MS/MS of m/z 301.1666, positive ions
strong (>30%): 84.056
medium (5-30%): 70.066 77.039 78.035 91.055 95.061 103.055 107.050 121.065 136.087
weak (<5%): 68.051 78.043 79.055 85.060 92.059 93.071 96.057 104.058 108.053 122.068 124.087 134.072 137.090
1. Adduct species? [M+H]+
2. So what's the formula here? C16H20N4O2
3. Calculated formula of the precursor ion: C16H21N4O2+
4. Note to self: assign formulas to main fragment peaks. 84.056 C3H6N3+, 77.039 C6H5+, 70.066 C4H8N+
5. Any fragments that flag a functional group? 91.055 = benzyl/tropylium, 77.039 = phenyl, 70.066 = pyrrolinium (proline/pyrrolidine immonium)
6. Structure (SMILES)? Cc1nc(C2CCCN2C(=O)CCc2cccc(O)c2)n[nH]1
7. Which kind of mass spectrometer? Bruker timsTOF Pro 2
8. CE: 60 eV
9. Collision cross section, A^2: 164.4
